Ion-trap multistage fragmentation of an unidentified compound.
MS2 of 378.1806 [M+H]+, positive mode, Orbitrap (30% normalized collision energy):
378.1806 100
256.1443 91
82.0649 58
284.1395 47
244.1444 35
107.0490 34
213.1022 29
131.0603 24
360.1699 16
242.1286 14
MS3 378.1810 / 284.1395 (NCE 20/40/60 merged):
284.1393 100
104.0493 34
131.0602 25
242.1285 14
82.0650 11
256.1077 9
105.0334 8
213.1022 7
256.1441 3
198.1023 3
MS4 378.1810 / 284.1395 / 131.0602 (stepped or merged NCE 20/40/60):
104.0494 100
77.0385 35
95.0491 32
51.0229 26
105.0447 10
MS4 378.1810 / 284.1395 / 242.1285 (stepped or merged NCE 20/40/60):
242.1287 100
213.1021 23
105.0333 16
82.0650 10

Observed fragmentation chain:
C22H24N3O3+, minus C6H6O gives C16H18N3O2+, minus C8H11NO2 gives C8H7N2+
C22H24N3O3+, minus C6H6O gives C16H18N3O2+, minus C2H2O gives C14H16N3O+
- Formula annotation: C22H23N3O3
- Structure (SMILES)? O=C(COc1ccccc1)N1CCC(Cc2nnc(-c3ccccc3)o2)CC1
- Compound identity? 2-PHENOXY-1-{4-[(5-PHENYL-1,3,4-OXADIAZOL-2-YL)METHYL]PIPERIDIN-1-YL}ETHAN-1-ONE
